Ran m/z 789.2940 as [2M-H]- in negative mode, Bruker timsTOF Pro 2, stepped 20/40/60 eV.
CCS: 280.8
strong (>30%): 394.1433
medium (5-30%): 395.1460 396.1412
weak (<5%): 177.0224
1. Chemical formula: C21H22ClN5O
2. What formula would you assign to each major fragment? 394.1433 C21H21ClN5O-
3. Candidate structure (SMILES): C1(CNC(=O)c2cc(-c3ccccc3Cl)[nH]n2)CCN(c2ccncc2)CC1
